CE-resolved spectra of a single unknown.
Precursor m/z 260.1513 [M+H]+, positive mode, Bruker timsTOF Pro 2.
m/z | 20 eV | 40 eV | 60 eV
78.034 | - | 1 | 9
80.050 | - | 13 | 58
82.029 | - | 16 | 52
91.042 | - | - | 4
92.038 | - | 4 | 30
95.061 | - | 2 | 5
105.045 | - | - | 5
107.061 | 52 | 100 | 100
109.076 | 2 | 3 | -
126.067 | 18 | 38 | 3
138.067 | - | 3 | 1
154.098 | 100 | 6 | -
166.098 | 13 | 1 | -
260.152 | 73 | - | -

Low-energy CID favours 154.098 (C7H12N3O+), whereas high-energy CID favours 107.061 (C6H7N2+).
fragments	166.098 C8H12N3O+; 154.098 C7H12N3O+; 126.067 C5H8N3O+; 107.061 C6H7N2+; 92.038 C5H4N2+; 80.050 C5H6N+
formula	C13H17N5O
smiles	CCOc1cc(N(C)Cc2ccc(N)nc2)ncn1
